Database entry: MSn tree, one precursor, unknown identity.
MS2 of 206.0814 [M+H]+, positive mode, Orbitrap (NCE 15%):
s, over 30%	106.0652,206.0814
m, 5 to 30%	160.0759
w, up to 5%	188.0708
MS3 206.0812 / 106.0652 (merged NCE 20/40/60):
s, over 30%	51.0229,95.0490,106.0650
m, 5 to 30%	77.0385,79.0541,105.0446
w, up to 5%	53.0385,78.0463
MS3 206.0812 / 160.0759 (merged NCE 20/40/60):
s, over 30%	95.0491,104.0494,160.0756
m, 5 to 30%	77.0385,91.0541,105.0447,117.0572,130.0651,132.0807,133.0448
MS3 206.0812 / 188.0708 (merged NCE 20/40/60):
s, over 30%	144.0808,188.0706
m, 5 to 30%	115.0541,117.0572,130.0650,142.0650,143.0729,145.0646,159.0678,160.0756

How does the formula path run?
C11H12NO3+, minus C4H4O3 gives C7H8N+
C11H12NO3+, minus CH2O2 gives C10H10NO+
C11H12NO3+, minus H2O gives C11H10NO2+
Formula	C11H11NO3
Smiles	O=C(O)C1CC(=O)N(c2ccccc2)C1
